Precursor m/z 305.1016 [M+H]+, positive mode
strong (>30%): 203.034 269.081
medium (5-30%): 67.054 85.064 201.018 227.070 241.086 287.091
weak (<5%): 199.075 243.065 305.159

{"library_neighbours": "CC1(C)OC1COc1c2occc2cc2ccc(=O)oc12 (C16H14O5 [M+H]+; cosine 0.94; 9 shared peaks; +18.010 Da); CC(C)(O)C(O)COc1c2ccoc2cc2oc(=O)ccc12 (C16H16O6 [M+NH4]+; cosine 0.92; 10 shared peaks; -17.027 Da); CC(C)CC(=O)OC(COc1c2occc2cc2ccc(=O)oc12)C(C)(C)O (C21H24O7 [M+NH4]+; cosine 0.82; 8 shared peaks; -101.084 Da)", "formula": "C16H16O6", "precursor_ion": "C16H17O6+", "fragments": "287.091 C16H15O5+, 269.081 C16H13O4+, 241.086 C15H13O3+, 227.070 C14H11O3+, 203.034 C11H7O4+, 201.018 C11H5O4+, 85.064 C5H9O+, 67.054 C5H7+", "neutral_losses": "H2O (water) to 287.091; H4O2 (two waters) to 269.081", "smiles": "CC(C)(O)C(O)COc1c2occc2cc2ccc(=O)oc12", "name": "Heraclenol", "instrument": "Orbitrap ID-X", "collision_energy": "NCE 20%"}
